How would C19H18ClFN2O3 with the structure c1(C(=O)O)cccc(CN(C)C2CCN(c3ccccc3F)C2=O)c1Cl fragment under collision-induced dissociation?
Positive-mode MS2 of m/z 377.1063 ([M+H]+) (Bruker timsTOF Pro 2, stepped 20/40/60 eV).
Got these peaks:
77.0388	157
105.0342	342
124.0565	275
133.0293	572
169.0060	999
226.0632	297
377.1070	695
CCS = 186.9
